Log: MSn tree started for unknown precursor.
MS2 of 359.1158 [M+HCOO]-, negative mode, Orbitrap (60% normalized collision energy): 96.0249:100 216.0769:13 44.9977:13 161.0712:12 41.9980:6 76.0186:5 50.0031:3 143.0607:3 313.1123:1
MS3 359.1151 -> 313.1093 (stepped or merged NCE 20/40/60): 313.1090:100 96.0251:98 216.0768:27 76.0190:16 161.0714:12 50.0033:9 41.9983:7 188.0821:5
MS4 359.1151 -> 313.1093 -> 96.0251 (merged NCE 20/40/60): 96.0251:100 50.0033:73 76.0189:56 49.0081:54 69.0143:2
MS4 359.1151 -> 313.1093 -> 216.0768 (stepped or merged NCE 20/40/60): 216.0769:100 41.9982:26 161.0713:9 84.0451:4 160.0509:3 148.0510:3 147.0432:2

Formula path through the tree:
C17H16FN4O4- -(CH2O2)-> C16H14FN4O2- -(C11H11N3O2)-> C5H3FN-
C17H16FN4O4- -(CH2O2)-> C16H14FN4O2- -(C5H4FN)-> C11H10N3O2-
formula	C16H15FN4O2
smiles	c1c(F)cncc1C(=O)NCc1cncc(N2CCCC2=O)c1
